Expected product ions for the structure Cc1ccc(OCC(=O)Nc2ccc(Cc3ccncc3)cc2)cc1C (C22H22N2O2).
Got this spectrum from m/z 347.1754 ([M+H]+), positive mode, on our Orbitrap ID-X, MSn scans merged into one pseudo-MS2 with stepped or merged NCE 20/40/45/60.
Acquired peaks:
```
ion at 79.042, 9 "C5H5N+"
ion at 135.080, 10 "C9H11O+"
ion at 180.081, 9
ion at 183.104, 12
ion at 184.099, 12 "C12H12N2+"
ion at 197.107, 20 "C13H13N2+"
ion at 225.102, 100 "C14H13N2O+"
ion at 347.175, 75 "C22H23N2O2+"
```
